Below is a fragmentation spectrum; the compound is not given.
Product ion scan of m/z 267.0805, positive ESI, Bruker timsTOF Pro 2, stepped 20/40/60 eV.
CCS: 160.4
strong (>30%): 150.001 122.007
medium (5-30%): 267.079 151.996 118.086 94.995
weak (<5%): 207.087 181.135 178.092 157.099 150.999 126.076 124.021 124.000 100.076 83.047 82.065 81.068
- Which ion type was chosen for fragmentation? [M+H]+
- How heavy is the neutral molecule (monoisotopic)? 266.0725
- Ion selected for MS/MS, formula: C12H15N2O3S+
- Which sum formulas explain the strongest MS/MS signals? 150.001 C7H4NOS+; 122.007 C6H4NS+; 118.086 C5H12NO2+
- Give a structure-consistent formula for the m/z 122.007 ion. C6H4NS+
- The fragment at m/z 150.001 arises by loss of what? C5H11NO2
- What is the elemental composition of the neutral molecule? C12H14N2O3S
- What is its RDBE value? 7
- Functional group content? amide; alcohol; thiophene
- Report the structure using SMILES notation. C(=O)(NCC1COCC1O)c1cc2sccc2[nH]1
